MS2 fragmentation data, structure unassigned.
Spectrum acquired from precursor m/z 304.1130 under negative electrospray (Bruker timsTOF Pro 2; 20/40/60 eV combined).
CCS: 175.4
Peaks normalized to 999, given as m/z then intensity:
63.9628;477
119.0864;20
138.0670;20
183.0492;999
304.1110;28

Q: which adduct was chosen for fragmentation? [M-H]-. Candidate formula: C15H19N3O2S. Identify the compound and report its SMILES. c1(CS(=O)(=O)Cc2nc(C3CC3)n[nH]2)cc(C)cc(C)c1.
